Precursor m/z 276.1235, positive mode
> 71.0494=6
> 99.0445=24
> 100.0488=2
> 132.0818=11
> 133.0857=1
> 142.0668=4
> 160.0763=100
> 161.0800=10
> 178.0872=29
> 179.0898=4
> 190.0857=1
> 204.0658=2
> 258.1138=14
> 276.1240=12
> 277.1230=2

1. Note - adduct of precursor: [M+H]+
2. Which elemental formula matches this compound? C15H17NO4
3. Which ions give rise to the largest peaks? 258.1138 C15H16NO3+, 178.0872 C10H12NO2+, 160.0763 C10H10NO+, 142.0668 C10H8N+, 132.0818 C9H10N+, 99.0445 C5H7O2+, 71.0494 C4H7O+
4. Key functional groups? carboxylic acid; amide; benzene ring
5. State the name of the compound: rac-(1R,2R)-2-[4-(oxolane-3-amido)phenyl]cyclopropane-1-carboxylic acid
6. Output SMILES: O=C(Nc1ccc(C2CC2C(=O)O)cc1)C1CCOC1
7. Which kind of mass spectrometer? Bruker timsTOF Pro 2
8. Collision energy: 20 eV
9. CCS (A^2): 172.1
